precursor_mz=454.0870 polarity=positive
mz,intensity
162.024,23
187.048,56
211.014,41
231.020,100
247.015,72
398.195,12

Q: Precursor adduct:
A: [M+H]+
Q: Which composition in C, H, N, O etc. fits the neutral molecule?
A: C20H18F3N3O2S2
Q: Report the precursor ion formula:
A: C20H19F3N3O2S2+
Q: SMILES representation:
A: Cc1sc(-c2cc(C(F)(F)F)[nH]n2)cc1S(=O)(=O)N1CC=C(c2ccccc2)CC1
Q: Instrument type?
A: Orbitrap ID-X
Q: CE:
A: NCE 60
